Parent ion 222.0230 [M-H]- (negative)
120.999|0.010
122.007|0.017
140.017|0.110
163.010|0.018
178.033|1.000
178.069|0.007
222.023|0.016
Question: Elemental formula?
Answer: C10H9NO3S
Question: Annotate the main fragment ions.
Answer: 178.033 C9H8NOS-, 140.017 C6H6NOS-
Question: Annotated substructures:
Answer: carboxylic acid; lactam; thioether; benzene ring
Question: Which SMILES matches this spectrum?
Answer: CC1Sc2ccc(C(=O)O)cc2NC1=O
Question: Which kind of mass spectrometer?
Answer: Orbitrap ID-X
Question: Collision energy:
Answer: 30% (normalized)
